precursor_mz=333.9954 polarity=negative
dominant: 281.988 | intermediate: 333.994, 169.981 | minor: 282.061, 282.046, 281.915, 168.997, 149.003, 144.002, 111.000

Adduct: [M-H]-
Formula: C15H8Cl2FN3O
Fragments: 144.002 C6H4ClFN-
Class: Benzenoids > Benzene and substituted derivatives > Phenylhydrazines
Smiles: N#CC(=NNc1ccc(F)c(Cl)c1)C(=O)c1ccc(Cl)cc1
Name: SC99
Instrument: Orbitrap ID-X
Collision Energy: NCE 30%
